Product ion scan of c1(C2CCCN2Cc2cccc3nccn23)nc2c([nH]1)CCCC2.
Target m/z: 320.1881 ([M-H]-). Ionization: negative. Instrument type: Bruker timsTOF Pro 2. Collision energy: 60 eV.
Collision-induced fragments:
mass_to_charge: [90.0329, 104.0489, 117.0457, 133.0763, 145.0756]
abundance: [8, 7, 100, 21, 7]
ann: ["C6H4N-", "C7H6N-", "C7H5N2-", "C8H9N2-", "C9H9N2-"]
Ion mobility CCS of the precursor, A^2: 182.0
